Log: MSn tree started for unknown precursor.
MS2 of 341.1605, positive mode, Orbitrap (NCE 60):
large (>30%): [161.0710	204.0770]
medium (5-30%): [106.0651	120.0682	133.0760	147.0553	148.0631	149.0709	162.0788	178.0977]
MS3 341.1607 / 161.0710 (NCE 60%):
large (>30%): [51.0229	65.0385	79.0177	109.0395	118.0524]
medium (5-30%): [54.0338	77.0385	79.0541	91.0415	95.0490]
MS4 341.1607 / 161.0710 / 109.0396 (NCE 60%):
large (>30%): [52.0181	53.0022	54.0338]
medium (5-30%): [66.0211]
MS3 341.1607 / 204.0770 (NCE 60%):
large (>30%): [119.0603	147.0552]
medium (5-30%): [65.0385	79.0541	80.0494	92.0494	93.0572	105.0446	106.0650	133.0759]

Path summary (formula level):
C18H21N4O3+, minus C9H12N2O2 gives C9H9N2O+, minus C4H4 gives C5H5N2O+
C18H21N4O3+, minus C8H11NO gives C10H10N3O2+
Question: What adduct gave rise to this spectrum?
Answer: [M+H]+
Question: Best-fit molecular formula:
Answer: C18H20N4O3
Question: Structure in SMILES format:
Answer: CCOc1ccccc1NC(=O)NCc1ccc(-c2ccnn2C)o1
